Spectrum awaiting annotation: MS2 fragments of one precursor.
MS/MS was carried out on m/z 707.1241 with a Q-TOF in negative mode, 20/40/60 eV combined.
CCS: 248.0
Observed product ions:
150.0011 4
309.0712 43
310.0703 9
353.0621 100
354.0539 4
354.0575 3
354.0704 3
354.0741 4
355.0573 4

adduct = [2M-H]-
formula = C18H14N2O4S
groups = carboxylic acid; amide; benzene ring; furan; thiazole
smiles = O=C(O)C1Cc2ccccc2CN1C(=O)c1csc(-c2ccoc2)n1
